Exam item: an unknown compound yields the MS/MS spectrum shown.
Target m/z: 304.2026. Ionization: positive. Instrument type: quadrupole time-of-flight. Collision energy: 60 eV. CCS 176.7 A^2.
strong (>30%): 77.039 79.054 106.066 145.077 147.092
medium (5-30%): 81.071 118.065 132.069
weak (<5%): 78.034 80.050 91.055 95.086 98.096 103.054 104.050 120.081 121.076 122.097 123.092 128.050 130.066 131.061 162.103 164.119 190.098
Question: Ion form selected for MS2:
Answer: [M+H]+
Question: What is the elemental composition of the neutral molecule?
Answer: C17H25N3O2
Question: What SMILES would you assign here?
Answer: n1c(C)ncc2c1CCCC2NC(=O)CC1(O)CCCCC1
Question: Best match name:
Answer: 2-(1-hydroxycyclohexyl)-N-(2-methyl-5,6,7,8-tetrahydroquinazolin-5-yl)acetamide
